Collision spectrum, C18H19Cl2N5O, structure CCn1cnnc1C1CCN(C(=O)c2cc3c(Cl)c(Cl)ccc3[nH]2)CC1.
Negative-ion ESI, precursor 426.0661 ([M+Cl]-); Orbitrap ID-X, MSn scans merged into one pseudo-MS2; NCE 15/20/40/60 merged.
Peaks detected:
41.9982 32 CNO-
147.0678 26 C7H7N4-
147.9960 70 C8H3ClN-
151.0986 82 C7H11N4-
182.9647 111 C8H3Cl2N-
183.9722 485 C8H4Cl2N-
226.9779 42 C9H5Cl2N2O-
289.0968 30 C16H11N5O-
320.0361 38
362.0579 70 C16H14Cl2N5O-
390.0893 999 C18H18Cl2N5O-
